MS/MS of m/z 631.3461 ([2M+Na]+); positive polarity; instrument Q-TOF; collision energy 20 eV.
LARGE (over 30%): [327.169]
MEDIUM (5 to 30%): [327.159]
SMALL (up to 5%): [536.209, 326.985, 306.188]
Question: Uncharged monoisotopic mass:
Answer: 304.1787
Question: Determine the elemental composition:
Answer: C17H24N2O3
